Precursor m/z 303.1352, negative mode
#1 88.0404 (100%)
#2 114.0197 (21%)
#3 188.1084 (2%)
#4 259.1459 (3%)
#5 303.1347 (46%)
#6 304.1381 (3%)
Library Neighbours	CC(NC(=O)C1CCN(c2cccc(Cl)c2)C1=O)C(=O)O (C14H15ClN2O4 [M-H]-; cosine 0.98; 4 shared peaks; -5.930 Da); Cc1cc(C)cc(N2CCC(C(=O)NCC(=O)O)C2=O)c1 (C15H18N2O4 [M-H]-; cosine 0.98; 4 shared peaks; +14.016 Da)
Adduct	[M-H]-
Neutral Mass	304.1423
Formula	C16H20N2O4
Smiles	Cc1ccc(N2CCC(C(=O)NC(C)C(=O)O)C2=O)cc1C
Name	(2S)-2-{[1-(3,4-dimethylphenyl)-2-oxopyrrolidin-3-yl]formamido}propanoic acid
Instrument	Bruker timsTOF Pro 2
Collision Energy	20 eV
Ccs	249.3
